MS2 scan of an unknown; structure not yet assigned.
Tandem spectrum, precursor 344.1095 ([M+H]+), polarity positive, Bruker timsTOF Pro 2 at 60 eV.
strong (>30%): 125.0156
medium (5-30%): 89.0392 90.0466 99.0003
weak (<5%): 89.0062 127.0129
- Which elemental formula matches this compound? C16H22ClNO3S
- Structure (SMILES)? CCN(Cc1cccc(Cl)c1)C(=O)C(C)(C)S(=O)(=O)C1CC1
- Which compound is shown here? N-[(3-chlorophenyl)methyl]-2-(cyclopropanesulfonyl)-N-ethyl-2-methylpropanamide
